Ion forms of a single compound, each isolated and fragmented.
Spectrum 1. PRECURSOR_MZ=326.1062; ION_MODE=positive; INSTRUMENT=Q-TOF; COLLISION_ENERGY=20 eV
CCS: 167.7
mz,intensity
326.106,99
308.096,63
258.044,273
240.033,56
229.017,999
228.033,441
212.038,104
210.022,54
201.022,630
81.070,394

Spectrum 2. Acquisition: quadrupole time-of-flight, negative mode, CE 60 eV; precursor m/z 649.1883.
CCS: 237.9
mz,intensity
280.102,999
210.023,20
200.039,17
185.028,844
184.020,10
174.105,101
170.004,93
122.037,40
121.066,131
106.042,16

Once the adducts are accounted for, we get 325.0989 from 326.1062 as [M+H]+, 325.0978 from 649.1883 as [2M-H]-.
Question: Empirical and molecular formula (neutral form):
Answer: C15H19NO5S
Question: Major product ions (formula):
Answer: from the [M+H]+ precursor, 258.044 C10H12NO5S+; 229.017 C9H9O5S+; 228.033 C9H10NO4S+; 201.022 C8H9O4S+; 81.070 C6H9+
Question: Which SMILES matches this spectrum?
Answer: c1c(OC)ccc(S(=O)(=O)N2CC=C(C)CC2)c1CC(=O)O
